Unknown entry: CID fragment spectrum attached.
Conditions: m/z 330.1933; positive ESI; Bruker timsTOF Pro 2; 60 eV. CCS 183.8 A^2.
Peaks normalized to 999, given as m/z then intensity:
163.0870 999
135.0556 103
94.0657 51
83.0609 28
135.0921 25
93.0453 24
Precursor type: [M+H]+
Neutral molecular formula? C17H23N5O2
What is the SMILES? Cc1cnn(C2C(O)CC2NC(=O)c2nn(C)c3c2CCCC3)c1
